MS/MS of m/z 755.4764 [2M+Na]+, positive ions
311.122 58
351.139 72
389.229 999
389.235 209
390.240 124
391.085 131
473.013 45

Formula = C22H30N4O
Instrument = Bruker timsTOF Pro 2
Collision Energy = 40 eV
Ccs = 273.9
